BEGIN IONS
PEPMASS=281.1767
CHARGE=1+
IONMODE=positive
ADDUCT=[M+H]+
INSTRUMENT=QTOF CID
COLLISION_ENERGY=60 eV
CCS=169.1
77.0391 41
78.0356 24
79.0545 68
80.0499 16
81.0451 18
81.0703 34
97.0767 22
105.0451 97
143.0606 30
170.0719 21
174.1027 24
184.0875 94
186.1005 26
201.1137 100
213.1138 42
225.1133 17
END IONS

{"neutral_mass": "280.1688", "formula": "C17H20N4", "groups": "aniline nitrogen; pyridine; piperidine; pyrrolidine; pyrimidine", "smiles": "Cc1nc(-c2cccnc2)nc(N2CC3CCC2C3)c1C"}
